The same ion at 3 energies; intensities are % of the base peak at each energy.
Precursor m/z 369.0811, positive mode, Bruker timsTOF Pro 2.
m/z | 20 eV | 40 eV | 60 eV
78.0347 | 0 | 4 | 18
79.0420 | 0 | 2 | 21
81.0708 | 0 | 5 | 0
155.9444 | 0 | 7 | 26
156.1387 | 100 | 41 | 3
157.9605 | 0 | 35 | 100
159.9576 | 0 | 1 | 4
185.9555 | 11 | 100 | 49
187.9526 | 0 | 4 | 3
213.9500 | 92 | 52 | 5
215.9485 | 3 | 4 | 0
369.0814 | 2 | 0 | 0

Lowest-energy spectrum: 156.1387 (C9H18NO+) on top. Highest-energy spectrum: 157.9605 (C5H5BrN+) on top.
Adduct: [M+H]+
Fragments: 213.9500 C7H5BrNO2+, 185.9555 C6H5BrNO+, 157.9605 C5H5BrN+, 156.1387 C9H18NO+, 155.9444 C5H3BrN+, 79.0420 C5H5N+, 78.0347 C5H4N+
Formula: C16H21BrN2O3
Smiles: CCOC1CC2(CCN(C(=O)Cn3cc(Br)ccc3=O)C2)C1
